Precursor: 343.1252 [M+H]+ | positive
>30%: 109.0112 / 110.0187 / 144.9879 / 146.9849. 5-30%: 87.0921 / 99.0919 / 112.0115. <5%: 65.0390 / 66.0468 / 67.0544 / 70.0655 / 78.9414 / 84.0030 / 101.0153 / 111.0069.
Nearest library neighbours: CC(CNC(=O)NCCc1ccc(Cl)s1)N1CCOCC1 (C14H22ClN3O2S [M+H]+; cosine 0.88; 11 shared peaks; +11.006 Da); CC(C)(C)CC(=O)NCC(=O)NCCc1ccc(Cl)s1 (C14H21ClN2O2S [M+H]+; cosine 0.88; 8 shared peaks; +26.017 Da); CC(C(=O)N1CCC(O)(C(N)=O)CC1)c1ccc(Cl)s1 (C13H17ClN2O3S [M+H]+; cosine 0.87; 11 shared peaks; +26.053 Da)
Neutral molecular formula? C16H23ClN2O2S
Identify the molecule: 2-(5-chlorothiophen-2-yl)-1-[4-(oxan-4-yl)piperazin-1-yl]propan-1-one
Resolved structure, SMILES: CC(C(=O)N1CCN(C2CCOCC2)CC1)c1ccc(Cl)s1
Instrument: Bruker timsTOF Pro 2
Collision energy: 60 eV
CCS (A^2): 175.2
